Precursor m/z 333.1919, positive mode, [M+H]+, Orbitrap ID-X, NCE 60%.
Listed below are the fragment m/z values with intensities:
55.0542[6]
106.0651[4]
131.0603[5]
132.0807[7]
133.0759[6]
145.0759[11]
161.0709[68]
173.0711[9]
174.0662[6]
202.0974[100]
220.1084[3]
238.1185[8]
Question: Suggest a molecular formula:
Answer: C17H24N4O3
Question: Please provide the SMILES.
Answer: CC(=O)NCC1CCn2ncc(C(=O)N3CCOCC34CC4)c2C1
